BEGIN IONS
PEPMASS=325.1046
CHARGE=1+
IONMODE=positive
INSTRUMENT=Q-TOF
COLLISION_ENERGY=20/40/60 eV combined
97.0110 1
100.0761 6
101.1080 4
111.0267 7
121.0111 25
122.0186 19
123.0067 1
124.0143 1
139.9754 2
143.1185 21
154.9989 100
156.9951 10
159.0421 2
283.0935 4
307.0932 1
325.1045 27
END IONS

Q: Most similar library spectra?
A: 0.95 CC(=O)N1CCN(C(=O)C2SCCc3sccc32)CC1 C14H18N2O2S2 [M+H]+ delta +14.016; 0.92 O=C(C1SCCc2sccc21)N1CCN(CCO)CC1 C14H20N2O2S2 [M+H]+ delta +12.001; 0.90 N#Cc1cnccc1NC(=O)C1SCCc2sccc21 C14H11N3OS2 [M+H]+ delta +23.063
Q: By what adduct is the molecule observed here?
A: [M+H]+
Q: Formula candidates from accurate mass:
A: C15H20N2O2S2 (+2.2 ppm), C20H17FOS (-3.4 ppm), C9H20ClF3N4OS (-7.8 ppm); 71 CHNOPSFCl formulas within 10 ppm
Q: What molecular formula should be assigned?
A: C15H20N2O2S2
Q: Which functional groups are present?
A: amide; thioether; thiophene
Q: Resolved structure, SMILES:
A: CC(=O)N1CCCN(C(=O)C2SCCc3sccc32)CC1
